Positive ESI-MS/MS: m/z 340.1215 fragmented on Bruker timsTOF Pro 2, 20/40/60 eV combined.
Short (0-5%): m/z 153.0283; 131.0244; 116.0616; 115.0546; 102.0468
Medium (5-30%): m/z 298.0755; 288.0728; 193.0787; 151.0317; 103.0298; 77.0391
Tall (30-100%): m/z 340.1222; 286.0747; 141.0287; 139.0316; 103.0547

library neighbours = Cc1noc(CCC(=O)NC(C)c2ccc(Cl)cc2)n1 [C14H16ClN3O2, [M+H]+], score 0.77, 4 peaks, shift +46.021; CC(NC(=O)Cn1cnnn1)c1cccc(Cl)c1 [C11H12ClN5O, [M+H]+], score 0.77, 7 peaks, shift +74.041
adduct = [M+H]+
formula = C19H18ClN3O
fragments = 286.0747 C15H13ClN3O+; 139.0316 C8H8Cl+; 103.0547 C8H7+
diagnostic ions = 77.0391 = phenyl
groups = amide; nitrile; benzene ring; pyridine; aryl chloride
smiles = N#Cc1ccc(C(=O)N(CCc2ccc(Cl)cc2)CC2CC2)nc1
